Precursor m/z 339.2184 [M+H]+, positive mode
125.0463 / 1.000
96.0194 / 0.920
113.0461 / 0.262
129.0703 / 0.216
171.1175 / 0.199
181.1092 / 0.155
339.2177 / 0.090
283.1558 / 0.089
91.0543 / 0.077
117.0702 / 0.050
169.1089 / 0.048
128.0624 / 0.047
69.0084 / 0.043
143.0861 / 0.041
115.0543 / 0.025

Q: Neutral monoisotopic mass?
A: 338.2107
Q: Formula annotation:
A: C20H26N4O
Q: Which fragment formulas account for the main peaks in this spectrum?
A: 181.1092 C8H13N4O+, 171.1175 C13H15+, 129.0703 C10H9+, 125.0463 C4H5N4O+, 96.0194 C3H2N3O+
Q: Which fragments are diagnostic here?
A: 91.0543 = benzyl/tropylium
Q: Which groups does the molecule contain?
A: amide, benzene ring
Q: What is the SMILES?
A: C(=O)(c1ncn(C(C)(C)C)n1)N1CC2(CCCC2)C1c1ccccc1
Q: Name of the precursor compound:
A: 2-(1-tert-butyl-1H-1,2,4-triazole-3-carbonyl)-1-phenyl-2-azaspiro[3.4]octane
Q: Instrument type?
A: Bruker timsTOF Pro 2
Q: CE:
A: stepped 20/40/60 eV
Q: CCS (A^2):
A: 187.4
